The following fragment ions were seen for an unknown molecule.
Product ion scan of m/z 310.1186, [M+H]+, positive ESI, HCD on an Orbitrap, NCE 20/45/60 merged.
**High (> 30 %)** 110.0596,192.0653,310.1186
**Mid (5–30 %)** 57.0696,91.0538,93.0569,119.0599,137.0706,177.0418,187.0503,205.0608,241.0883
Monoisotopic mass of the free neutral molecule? 309.1113
The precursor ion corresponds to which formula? C17H16N3O3+
Annotate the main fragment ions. 187.0503 C10H7N2O2+; 119.0599 C7H7N2+; 110.0596 C6H8NO+; 93.0569 C6H7N+; 91.0538 C7H7+
Formula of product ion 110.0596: C6H8NO+
Product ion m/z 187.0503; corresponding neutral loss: C7H9NO
Give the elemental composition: C17H15N3O3
Rings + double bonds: 12
Functional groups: amide; methoxy; benzene ring; pyridine; pyrimidine
Output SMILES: COc1ccccc1NC(=O)c1cnc2ccc(C)cn2c1=O
